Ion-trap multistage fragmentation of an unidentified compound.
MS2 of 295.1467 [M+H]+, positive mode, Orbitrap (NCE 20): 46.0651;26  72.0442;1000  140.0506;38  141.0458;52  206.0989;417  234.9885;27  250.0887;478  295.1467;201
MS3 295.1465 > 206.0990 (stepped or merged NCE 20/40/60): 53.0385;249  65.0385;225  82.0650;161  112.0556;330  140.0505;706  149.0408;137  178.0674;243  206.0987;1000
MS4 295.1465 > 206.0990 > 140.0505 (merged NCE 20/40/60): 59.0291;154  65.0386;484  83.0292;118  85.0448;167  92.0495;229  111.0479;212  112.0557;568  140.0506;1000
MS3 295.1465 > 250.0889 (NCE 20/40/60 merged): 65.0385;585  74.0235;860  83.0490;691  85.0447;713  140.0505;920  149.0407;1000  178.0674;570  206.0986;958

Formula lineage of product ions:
C12H21F2N2O4+ -(C3H7NO2)-> C9H14F2NO2+
C12H21F2N2O4+ -(C2H7N)-> C10H14F2NO4+
State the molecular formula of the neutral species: C12H20F2N2O4
What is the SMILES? O(CC)C(=O)C(F)(F)C1(O)CCN(C(=O)N(C)C)CC1
